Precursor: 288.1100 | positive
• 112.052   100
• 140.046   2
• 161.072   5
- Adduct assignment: [M+H]+
- What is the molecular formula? C13H13N5O3
- Putative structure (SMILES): COc1cccc(-c2noc(Cn3ncn(C)c3=O)n2)c1
- Instrument: Bruker timsTOF Pro 2
- CE: stepped 20/40/60 eV
- Collision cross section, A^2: 164.2
